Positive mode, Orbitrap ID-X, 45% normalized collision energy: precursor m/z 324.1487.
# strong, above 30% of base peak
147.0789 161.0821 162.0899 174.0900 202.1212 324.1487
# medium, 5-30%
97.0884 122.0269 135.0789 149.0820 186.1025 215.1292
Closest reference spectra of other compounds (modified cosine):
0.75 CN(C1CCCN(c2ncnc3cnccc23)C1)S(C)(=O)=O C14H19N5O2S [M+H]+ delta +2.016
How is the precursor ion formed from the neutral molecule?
[M+H]+
Assigned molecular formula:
C14H21N5O2S
Anyone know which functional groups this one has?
sulfonamide; piperidine; pyrazole; pyrimidine
Report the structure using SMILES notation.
Cc1cc(N2CCCC(N(C)S(C)(=O)=O)C2)n2nccc2n1
